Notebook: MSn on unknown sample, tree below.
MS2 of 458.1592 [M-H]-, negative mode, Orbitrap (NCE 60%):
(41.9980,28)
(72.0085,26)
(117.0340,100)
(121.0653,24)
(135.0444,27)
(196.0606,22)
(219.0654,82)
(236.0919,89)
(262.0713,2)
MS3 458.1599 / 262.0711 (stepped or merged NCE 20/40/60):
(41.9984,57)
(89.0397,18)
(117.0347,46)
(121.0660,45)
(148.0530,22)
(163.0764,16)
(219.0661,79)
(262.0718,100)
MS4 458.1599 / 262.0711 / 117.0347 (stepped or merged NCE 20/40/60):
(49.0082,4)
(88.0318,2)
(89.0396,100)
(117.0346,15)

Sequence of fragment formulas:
C27H24NO6-, minus C14H12O gives C13H12NO5-, minus C5H7NO4 gives C8H5O-
FORMULA: C27H25NO6
SMILES: CC1(C)Oc2ccc(CC(NC(=O)OCC3c4ccccc4-c4ccccc43)C(=O)O)cc2O1
NAME: Fmoc-DOPA(acetonide)-OH
